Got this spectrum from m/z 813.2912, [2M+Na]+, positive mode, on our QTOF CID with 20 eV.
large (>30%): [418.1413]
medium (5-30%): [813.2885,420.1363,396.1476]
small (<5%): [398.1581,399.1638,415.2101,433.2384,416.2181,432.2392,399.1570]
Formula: C20H26ClNO5
Precursor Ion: C40H52Cl2N2NaO10+
